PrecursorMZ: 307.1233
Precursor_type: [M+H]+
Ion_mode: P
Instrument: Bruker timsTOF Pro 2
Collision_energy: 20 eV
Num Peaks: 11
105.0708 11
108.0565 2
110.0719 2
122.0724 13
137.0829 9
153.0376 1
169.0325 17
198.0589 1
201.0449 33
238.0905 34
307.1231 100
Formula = C14H18N4O2S
Smiles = Cc1ccc(S(=O)(=O)N2CCCC2c2ncn[nH]2)c(C)c1
